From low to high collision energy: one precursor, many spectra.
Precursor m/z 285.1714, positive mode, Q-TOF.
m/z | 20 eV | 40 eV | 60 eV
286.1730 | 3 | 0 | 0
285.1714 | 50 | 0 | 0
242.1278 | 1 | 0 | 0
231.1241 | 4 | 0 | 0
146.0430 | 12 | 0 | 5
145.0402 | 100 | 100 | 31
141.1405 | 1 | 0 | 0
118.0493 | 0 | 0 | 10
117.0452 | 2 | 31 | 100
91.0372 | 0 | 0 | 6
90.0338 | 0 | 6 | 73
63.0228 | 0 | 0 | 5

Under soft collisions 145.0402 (C8H5N2O+) leads; under hard collisions 117.0452 (C7H5N2+) leads.
ADDUCT	[M+H]+
FRAGMENTS	145.0402 C8H5N2O+, 117.0452 C7H5N2+
FORMULA	C16H20N4O
NAME	5-[4-(cyclopropylmethyl)piperazine-1-carbonyl]-1H-indazole
SMILES	O=C(c1ccc2[nH]ncc2c1)N1CCN(CC2CC2)CC1
